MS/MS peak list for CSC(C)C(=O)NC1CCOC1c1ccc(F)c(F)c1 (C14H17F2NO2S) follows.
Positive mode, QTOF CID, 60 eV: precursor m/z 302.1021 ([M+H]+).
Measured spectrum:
**> 30 %** 127.0361 [C7H5F2+]
**5–30 %** 75.0269 [C3H7S+]	101.0199	113.0205 [C6H3F2+]	115.0546	125.0389	133.0454	140.0309 [C7H4F2N+]	145.0453 [C10H6F+]	151.0361 [C9H5F2+]	153.0513 [C9H7F2+]	164.0436 [C10H6F2+]	165.0509 [C10H7F2+]	166.0476 [C9H6F2N+]
**≤ 5 %** 107.0296 [C7H4F+]	119.0293 [C8H4F+]	139.0357 [C8H5F2+]	153.0388	155.0540
